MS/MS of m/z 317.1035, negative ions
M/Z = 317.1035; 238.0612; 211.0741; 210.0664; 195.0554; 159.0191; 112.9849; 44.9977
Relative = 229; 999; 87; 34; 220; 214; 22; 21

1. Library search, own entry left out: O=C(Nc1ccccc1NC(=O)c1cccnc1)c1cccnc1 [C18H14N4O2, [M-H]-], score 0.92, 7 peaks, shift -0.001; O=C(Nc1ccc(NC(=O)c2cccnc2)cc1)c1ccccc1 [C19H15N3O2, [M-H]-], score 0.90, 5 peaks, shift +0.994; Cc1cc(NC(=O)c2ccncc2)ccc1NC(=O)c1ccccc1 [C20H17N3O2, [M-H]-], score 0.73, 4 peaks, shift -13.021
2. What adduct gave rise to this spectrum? [M-H]-
3. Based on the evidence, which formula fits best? C18H14N4O2
4. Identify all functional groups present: amide; benzene ring; pyridine
5. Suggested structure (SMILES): C(=O)(Nc1ccccc1NC(=O)c1ccncc1)c1ccncc1
6. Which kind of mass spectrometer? Orbitrap ID-X
7. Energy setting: NCE 45%
